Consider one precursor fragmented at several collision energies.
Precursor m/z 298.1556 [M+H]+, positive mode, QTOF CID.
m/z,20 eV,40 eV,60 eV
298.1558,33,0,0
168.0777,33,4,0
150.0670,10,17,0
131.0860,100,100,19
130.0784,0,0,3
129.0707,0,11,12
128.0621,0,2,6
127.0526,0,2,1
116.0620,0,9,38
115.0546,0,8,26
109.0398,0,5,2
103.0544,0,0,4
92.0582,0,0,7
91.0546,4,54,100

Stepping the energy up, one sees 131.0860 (C10H11+) lose its lead to 91.0546 (C7H7+).
Q: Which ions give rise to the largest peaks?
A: 168.0777 C7H10N3O2+, 150.0670 C7H8N3O+, 131.0860 C10H11+, 129.0707 C10H9+, 116.0620 C9H8+, 115.0546 C9H7+, 91.0546 C7H7+
Q: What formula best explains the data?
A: C17H19N3O2
Q: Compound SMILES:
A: COc1nccc(C(=O)N(C)CC2CCc3ccccc32)n1
